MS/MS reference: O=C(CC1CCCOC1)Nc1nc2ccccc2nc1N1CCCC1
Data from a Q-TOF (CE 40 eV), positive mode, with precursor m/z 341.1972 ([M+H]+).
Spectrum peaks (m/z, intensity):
79.0547 (7, C6H7+), 81.0340 (2, C5H5O+), 81.0704 (15, C6H9+), 83.0494 (8, C5H7O+), 85.0288 (12, C4H5O2+), 109.0658 (7, C7H9O+), 127.0759 (6, C7H11O2+), 129.0455 (3, C8H5N2+), 146.0720 (70, C8H8N3+), 173.0840 (2, C9H9N4+), 198.1038 (17, C12H12N3+), 213.1143 (5, C12H13N4+), 215.1302 (100, C12H15N4+)
Collision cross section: 185.6
